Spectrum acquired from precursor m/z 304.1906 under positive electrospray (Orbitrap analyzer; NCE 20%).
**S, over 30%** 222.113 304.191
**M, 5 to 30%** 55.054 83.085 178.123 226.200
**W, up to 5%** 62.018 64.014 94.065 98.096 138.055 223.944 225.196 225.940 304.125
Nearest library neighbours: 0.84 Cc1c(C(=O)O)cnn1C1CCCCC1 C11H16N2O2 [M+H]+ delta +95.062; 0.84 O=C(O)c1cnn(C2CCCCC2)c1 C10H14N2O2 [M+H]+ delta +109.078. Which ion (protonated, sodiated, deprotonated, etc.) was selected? [M+H]+. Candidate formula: C18H25NO3. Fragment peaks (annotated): 222.113 C12H16NO3+; 178.123 C11H16NO+; 94.065 C6H8N+; 83.085 C6H11+; 55.054 C4H7+. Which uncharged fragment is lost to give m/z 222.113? C6H10. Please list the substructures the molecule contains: ester, amide, benzene ring. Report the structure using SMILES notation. CCCCC(=O)Nc1ccc(C(=O)OC2CCCCC2)cc1.
